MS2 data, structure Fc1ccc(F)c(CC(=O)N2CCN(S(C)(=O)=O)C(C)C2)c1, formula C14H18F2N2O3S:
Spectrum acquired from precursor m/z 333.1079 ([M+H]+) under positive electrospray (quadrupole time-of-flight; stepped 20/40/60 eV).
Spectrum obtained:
85.076 285
100.100 36
101.020 41
101.108 118
107.030 34
122.028 48
127.036 999
179.086 862
181.082 50
333.108 283
Collision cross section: 167.6
